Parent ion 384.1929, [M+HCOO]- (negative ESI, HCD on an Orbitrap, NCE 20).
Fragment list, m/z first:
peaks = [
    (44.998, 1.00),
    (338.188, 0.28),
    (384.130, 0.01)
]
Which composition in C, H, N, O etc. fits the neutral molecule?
C20H25N3O2
Key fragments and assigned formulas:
338.188 C20H24N3O2-
Losses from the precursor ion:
CH2O2 (formic acid from the adduct) to 338.188
Calculate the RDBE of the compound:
10
Compound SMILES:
N(Cc1cc(C2CC2)nn1C)C(=O)C1CCCOC1c1ccccc1
